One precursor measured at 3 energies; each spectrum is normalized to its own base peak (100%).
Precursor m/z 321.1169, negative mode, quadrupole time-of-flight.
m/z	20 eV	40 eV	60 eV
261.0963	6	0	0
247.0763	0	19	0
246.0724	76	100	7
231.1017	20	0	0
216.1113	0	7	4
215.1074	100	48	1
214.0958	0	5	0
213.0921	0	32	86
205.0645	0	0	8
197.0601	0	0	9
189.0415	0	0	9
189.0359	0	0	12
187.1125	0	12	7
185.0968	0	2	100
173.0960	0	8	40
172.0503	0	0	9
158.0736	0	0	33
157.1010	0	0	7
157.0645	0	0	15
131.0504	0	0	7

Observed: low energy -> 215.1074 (C14H15O2-) base peak; high energy -> 185.0968 (C13H13O-) base peak.
- Which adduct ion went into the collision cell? [M-H]-
- MolecularFormula: C17H22O4S
- What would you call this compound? 4-{[(2,3-dihydroxypropyl)sulfanyl]methyl}-7-methyl-6-(propan-2-yl)-2H-chromen-2-one
- Structure, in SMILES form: c12cc(C(C)C)c(C)cc1oc(=O)cc2CSCC(O)CO
